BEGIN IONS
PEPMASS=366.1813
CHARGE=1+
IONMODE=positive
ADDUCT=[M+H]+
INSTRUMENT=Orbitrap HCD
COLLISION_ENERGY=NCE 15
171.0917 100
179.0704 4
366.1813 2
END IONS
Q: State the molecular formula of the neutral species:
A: C21H23N3O3
Q: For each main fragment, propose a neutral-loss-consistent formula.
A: 179.0704 C10H11O3+; 171.0917 C11H11N2+
Q: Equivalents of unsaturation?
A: 12
Q: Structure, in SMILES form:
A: COC(=O)c1cc(CNC(C)c2ncc(-c3ccccc3)[nH]2)ccc1OC
